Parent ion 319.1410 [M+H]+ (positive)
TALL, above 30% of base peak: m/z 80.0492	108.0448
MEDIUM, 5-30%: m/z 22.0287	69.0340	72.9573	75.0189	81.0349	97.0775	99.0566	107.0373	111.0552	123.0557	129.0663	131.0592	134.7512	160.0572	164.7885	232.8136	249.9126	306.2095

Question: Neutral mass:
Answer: 318.1328
Question: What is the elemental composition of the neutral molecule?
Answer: C15H18N4O4
Question: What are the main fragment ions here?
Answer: 111.0552 C5H7N2O+; 108.0448 C6H6NO+; 99.0566 C4H7N2O+; 80.0492 C5H6N+; 69.0340 C4H5O+
Question: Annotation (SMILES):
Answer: Cc1cnc(C(=O)NC2COCC2Oc2cnn(C)c2)c(O)c1
Question: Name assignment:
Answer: 3-hydroxy-5-methyl-N-[(3S,4S)-4-[(1-methyl-1H-pyrazol-4-yl)oxy]oxolan-3-yl]pyridine-2-carboxamide
Question: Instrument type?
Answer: Bruker timsTOF Pro 2
Question: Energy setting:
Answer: 60 eV
